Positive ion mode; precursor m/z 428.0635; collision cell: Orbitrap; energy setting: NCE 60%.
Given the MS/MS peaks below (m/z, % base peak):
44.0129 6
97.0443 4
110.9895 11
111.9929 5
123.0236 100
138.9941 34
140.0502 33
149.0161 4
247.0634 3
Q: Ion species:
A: [M+H]+
Q: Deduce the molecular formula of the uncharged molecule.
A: C21H15ClFN3O2S
Q: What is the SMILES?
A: c1ccc(C(=O)NC(=S)Nc2ccc(NC(=O)c3cccc(Cl)c3)cc2)c(F)c1
Q: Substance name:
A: 3-chloro-N-[4-({[(2-fluorobenzoyl)amino]carbothioyl}amino)phenyl]benzamide
